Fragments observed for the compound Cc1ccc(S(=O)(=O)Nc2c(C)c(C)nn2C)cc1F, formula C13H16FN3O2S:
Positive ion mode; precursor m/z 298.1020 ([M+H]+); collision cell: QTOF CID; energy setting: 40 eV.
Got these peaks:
- 124.0873 = 100
- 83.0607 = 9
- 107.0608 = 3
- 97.0763 = 3
